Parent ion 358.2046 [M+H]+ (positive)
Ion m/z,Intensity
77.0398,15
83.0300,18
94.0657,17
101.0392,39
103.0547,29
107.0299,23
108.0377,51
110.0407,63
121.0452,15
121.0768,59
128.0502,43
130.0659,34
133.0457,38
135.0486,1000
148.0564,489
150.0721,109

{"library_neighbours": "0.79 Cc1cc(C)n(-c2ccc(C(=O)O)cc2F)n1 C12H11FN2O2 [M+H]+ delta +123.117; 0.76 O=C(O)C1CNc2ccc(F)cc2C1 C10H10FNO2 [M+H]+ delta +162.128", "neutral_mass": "357.1965", "candidate_formulas": "C13H32ClN5O2S (+2.2 ppm), C19H24FN5O (+2.3 ppm), C16H34ClFNO2P (-7.4 ppm); 38 CHNOPSFCl formulas within 10 ppm", "formula": "C19H24FN5O", "precursor_ion": "C19H25FN5O+", "smiles": "CN1C(=O)CC(CNC(c2cncc(F)c2)C2CC2)C1c1cnn(C)c1", "instrument": "Bruker timsTOF Pro 2", "collision_energy": "60 eV", "ccs": "187.4"}
